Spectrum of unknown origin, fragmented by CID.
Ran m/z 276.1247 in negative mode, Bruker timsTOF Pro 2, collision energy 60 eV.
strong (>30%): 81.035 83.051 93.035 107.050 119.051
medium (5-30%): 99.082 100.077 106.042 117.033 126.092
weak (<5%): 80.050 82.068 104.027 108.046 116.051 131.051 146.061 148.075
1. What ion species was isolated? [M-H]-
2. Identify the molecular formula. C15H19NO4
3. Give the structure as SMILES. O=C(O)CCCCC(=O)NC1COc2ccccc2C1
